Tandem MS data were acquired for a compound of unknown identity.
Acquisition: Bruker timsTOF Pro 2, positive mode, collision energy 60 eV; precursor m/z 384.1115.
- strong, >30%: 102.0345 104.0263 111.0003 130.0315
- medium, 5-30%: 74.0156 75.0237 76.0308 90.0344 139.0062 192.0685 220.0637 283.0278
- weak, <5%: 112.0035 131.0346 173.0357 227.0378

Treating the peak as [M+H]+ leaves a neutral of 384.1115 - 1.0073 = 383.1042 Da.
Of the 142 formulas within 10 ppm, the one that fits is C20H18ClN3O3 (+1.4 ppm, RDBE 13).
Peak-by-peak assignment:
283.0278 C15H8ClN2O2+, loss of C5H11NO
227.0378 C13H8ClN2+, loss of C7H11NO3
192.0685 C13H8N2+, loss of C7H11ClNO3
111.0003 C6H4Cl+, loss of C14H15N3O3
102.0345 C7H4N+, loss of C13H15ClN2O3
90.0344 C6H4N+, loss of C14H15ClN2O3
75.0237 C6H3+, loss of C14H16ClN3O3
74.0156 C6H2+, loss of C14H17ClN3O3
The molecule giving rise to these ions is O=C(c1ccccc1-c1nc(-c2cccc(Cl)c2)no1)N1CCCC(O)C1 (C20H18ClN3O3).
